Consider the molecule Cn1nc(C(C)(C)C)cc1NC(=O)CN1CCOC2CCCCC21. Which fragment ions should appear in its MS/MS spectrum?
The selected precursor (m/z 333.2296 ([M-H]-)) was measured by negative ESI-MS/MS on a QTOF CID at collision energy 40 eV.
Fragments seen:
137.097,"204"; 150.103,"31"; 152.119,"940"; 180.103,"42"; 237.171,"37"; 317.197,"54"; 333.230,"999"
